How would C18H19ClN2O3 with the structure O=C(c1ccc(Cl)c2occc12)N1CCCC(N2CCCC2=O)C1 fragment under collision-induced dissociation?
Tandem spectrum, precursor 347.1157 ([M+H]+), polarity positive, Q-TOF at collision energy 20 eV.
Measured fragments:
151.1235 112 C9H15N2+
178.9900 882 C9H4ClO2+
195.1131 67 C10H15N2O2+
347.1159 999 C18H20ClN2O3+
